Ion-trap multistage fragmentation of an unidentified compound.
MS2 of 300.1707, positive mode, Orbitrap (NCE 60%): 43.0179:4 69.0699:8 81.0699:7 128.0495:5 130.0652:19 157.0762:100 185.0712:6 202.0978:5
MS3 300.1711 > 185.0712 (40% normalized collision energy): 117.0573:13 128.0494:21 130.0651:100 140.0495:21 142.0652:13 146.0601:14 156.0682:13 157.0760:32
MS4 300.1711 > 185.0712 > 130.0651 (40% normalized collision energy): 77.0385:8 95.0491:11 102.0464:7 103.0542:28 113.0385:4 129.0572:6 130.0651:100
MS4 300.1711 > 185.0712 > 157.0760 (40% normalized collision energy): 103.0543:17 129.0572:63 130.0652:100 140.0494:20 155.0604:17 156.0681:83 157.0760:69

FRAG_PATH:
C17H22N3O2+ -(C6H13NO)-> C11H9N2O+ -(C2HNO)-> C9H8N+
C17H22N3O2+ -(C6H13NO)-> C11H9N2O+ -(CO)-> C10H9N2+
{"adduct": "[M+H]+", "formula": "C17H21N3O2", "smiles": "CC1(NC(=O)Cc2cnn(-c3ccccc3)c2)CCOCC1"}
